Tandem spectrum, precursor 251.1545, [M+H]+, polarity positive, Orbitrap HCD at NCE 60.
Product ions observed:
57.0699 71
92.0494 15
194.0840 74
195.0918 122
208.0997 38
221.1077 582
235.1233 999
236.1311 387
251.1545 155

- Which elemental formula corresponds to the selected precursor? C17H19N2+
- Note: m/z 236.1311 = C16H16N2+
- Parent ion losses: CH3 (a methyl radical) to 236.1311; C4H8 (butene) to 195.0918
- Deduce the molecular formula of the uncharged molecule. C17H18N2
- How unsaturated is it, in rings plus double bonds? 10
- Does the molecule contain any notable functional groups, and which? benzene ring; imidazole
- In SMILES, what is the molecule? CC(C)(C)c1ccc(-c2nc3ccccc3[nH]2)cc1
